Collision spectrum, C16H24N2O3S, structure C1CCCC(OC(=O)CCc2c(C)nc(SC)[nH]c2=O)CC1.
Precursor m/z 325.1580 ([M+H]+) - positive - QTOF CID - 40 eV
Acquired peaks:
Mz=96.045; ab=26
Mz=110.061; ab=11
Mz=169.044; ab=100; annotation=C7H9N2OS+
Mz=183.059; ab=49; annotation=C8H11N2OS+
Mz=211.054; ab=38; annotation=C9H11N2O2S+
Mz=213.051; ab=4
Mz=229.063; ab=3; annotation=C9H13N2O3S+
CCS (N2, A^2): 184.8
